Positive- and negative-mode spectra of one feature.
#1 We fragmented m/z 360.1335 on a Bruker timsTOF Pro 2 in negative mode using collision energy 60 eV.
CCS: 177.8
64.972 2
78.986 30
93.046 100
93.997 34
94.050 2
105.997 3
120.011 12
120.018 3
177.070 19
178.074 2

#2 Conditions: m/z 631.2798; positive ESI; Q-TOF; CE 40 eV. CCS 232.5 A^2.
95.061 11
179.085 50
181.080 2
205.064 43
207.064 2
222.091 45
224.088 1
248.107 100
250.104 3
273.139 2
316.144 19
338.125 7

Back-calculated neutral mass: 315.1353 from 360.1335 as [M+HCOO]-, 315.1363 from 631.2798 as [2M+H]+.
{"formula": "C12H21N5O3S", "fragments": "from the [2M+H]+ precursor, 316.144 C12H22N5O3S+; 248.107 C9H18N3O3S+; 222.091 C7H16N3O3S+; 205.064 C7H13N2O3S+; 95.061 C5H7N2+", "smiles": "CC(NC(=O)N1CCCN(S(C)(=O)=O)CC1)c1cn[nH]c1"}
